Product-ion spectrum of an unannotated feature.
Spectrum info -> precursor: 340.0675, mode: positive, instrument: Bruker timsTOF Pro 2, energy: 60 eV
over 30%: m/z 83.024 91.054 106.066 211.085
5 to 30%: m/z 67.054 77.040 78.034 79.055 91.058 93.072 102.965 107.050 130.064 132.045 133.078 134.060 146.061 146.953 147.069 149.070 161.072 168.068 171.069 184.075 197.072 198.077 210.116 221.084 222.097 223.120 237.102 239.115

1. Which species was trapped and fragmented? [M+H]+
2. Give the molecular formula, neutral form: C15H17NO4S2
3. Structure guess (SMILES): Cc1cc(C)cc(CC(NS(=O)(=O)c2ccsc2)C(=O)O)c1
